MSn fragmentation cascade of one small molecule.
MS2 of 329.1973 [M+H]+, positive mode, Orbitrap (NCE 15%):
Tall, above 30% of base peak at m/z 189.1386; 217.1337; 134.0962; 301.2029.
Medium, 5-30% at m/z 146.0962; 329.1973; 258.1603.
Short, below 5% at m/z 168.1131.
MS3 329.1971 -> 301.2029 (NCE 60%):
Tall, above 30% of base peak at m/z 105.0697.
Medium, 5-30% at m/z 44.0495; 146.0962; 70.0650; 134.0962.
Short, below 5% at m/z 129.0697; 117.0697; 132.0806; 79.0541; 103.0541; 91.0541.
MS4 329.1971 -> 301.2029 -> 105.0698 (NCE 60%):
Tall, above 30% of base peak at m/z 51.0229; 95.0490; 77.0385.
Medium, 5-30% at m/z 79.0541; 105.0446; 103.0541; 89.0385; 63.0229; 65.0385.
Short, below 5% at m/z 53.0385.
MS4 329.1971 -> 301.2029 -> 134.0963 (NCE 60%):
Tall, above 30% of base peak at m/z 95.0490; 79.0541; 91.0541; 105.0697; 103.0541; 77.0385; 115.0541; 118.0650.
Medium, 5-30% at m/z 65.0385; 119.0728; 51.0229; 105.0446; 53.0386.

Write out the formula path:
C18H25N4O2+ -(CO)-> C17H25N4O+ -(C9H16N4O)-> C8H9+
C18H25N4O2+ -(CO)-> C17H25N4O+ -(C8H13N3O)-> C9H12N+
Neutral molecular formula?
C18H24N4O2
Inferred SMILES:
CC(C)c1noc(CN2CCCNC(=O)C2Cc2ccccc2)n1
